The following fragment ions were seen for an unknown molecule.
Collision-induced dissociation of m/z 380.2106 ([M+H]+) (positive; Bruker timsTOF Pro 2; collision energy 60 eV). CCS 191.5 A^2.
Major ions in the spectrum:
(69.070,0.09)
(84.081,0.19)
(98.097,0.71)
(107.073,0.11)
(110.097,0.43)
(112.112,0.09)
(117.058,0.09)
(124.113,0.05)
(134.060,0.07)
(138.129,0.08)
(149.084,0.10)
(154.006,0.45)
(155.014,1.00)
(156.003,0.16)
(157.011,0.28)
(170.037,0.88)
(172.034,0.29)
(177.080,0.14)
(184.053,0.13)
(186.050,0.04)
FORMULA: C20H30ClN3O2
SMILES: COc1ccc(Cl)cc1NC(=O)C(C)N1CCC(N2CCCCC2)CC1
